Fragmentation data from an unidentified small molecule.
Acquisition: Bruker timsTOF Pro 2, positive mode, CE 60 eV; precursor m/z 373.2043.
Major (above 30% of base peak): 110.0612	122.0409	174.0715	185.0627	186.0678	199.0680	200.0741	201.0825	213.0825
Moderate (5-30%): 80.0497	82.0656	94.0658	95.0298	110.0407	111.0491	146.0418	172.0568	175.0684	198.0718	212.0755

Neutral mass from [M+H]+: 373.2043 - 1.0073 = 372.1970 Da.
Filtering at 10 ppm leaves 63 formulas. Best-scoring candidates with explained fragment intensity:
C21H29N2O2P +1.0 ppm, 74%
C11H27F2N8O2P +2.0 ppm, 64%
C20H25FN4O2 +2.3 ppm, 100%
C10H23F3N10O2 +3.4 ppm, 62%
C20H28N4OS -3.7 ppm, 81%
m/z 95.0298 is explained by C20H25FN4O2 as C6H4F+; no subformula of C20H28N4OS matches it.
C20H25FN4O2 explains the most fragment signal, so it is taken as the formula (+2.3 ppm, 10 rings plus double bonds).
Fragments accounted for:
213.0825 C13H10FN2+, loss of C7H16N2O2
201.0825 C12H10FN2+, loss of C8H16N2O2
200.0741 C12H9FN2+, loss of C8H17N2O2
199.0680 C12H8FN2+, loss of C8H18N2O2
198.0718 C13H9FN+, loss of C7H17N3O2
175.0684 C10H8FN2+, loss of C10H18N2O2
95.0298 C6H4F+, loss of C14H22N4O2
82.0656 C5H8N+, loss of C15H18FN3O2
80.0497 C5H6N+, loss of C15H20FN3O2
Here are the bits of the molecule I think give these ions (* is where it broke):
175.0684 *C(*)c1cnn(-c2ccc(F)cc2)c1
95.0298 *c1ccc(F)cc1
Assigned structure CN1C(=O)CC(CNC(=O)C(C)(C)C)C1c1cnn(-c2ccc(F)cc2)c1; molecular formula C20H25FN4O2.
